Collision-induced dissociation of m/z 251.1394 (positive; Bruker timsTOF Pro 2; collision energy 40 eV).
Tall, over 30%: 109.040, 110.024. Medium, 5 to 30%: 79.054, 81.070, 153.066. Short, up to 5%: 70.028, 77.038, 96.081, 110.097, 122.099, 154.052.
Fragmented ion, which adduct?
[M+H]+
Based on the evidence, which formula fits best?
C13H18N2O3
SMILES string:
Cc1cc(C(=O)N2CCOC3CCCCC32)no1
Structure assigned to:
4-(5-methyl-1,2-oxazole-3-carbonyl)-octahydro-2H-1,4-benzoxazine
